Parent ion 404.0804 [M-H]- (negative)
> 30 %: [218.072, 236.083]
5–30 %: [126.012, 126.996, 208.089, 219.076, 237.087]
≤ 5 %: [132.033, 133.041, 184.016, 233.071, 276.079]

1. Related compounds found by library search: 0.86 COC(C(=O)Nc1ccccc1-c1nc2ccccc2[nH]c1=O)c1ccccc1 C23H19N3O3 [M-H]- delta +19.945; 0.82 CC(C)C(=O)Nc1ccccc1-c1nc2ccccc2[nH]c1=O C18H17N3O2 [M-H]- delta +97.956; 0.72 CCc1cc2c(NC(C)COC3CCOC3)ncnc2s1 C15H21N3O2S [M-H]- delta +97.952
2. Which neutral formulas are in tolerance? C11H23N3O9S2 (+0.3 ppm), C22H16ClN3O3 (-0.8 ppm), C18H17FN3O5P (-3.2 ppm); 187 CHNOPSFCl formulas within 10 ppm
3. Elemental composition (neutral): C22H16ClN3O3
4. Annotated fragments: 236.083 C14H10N3O-, 218.072 C14H8N3-, 208.089 C13H10N3-, 126.996 C6H4ClO-
5. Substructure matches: amide, benzene ring, aryl chloride
6. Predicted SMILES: O=C(COc1ccccc1Cl)Nc1ccccc1-c1nc2ccccc2[nH]c1=O
7. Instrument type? Bruker timsTOF Pro 2
8. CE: 40 eV
9. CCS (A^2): 193.2
